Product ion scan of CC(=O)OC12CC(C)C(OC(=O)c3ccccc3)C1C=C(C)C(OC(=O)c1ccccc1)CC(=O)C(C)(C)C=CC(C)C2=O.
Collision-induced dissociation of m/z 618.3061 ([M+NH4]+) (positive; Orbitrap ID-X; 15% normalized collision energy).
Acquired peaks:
Peak m/z	I
105.0334	13
175.1120	5
269.1903	44
287.2013	6
297.1855	100
315.1959	34
409.2387	6
479.2431	27
